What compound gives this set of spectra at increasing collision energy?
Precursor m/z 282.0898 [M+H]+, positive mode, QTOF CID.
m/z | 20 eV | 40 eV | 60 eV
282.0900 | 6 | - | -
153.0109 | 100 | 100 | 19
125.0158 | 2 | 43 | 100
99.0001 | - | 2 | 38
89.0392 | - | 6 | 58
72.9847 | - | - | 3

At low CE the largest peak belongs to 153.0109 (C8H6ClO+); by high CE, 125.0158 (C7H6Cl+) is largest.
Fragments: 153.0109 C8H6ClO+, 125.0158 C7H6Cl+, 89.0392 C7H5+
Formula: C14H16ClNO3
Name: 2-[1-(2-chloro-4-methylphenyl)-N-(cyclopropylmethyl)formamido]acetic acid
Smiles: Cc1ccc(C(=O)N(CC(=O)O)CC2CC2)c(Cl)c1
